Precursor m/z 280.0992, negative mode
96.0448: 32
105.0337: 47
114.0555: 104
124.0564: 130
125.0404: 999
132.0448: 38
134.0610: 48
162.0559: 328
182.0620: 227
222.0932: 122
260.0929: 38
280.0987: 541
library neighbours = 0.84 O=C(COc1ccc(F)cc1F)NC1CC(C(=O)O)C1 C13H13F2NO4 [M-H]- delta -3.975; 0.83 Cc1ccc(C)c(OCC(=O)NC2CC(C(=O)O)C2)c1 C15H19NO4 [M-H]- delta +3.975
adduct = [M-H]-
neutral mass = 281.1063
formula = C14H16FNO4
precursor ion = C14H15FNO4-
smiles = Cc1ccc(F)c(OCC(=O)NC2CC(C(=O)O)C2)c1
instrument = Bruker timsTOF Pro 2
collision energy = 20/40/60 eV combined
ccs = 234.1
